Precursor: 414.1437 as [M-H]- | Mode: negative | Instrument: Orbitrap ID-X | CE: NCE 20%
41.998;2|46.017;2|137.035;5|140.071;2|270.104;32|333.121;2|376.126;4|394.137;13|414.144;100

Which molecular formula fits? C22H20F3N3O2. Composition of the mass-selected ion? C22H19F3N3O2-. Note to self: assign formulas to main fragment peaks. 394.137 C22H18F2N3O2-; 376.126 C22H16F2N3O-; 137.035 C6H5N2O2-. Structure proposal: O=C(Cc1c[nH]c2ccc(F)cc12)NC1CCCN(Cc2ccc(F)cc2F)C1=O.
